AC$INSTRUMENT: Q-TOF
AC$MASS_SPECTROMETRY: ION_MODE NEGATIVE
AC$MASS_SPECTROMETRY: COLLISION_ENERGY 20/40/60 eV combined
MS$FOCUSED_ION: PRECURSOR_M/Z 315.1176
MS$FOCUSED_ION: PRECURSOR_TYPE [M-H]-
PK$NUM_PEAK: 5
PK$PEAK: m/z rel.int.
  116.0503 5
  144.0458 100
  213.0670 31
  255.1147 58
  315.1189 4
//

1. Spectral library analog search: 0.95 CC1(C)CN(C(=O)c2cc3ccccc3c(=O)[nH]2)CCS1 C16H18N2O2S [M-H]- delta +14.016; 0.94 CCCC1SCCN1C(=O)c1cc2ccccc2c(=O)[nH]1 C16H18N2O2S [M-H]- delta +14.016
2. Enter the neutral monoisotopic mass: 316.1245
3. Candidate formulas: C17H20N2O2S (+1.0 ppm), C12H21ClN6S (+3.7 ppm), C14H22Cl2N4 (+8.6 ppm); 51 CHNOPSFCl formulas within 10 ppm
4. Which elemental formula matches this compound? C17H20N2O2S
5. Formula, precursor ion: C17H19N2O2S-
6. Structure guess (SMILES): CC(C)C1CN(C(=O)c2cc3ccccc3c(=O)[nH]2)CCS1
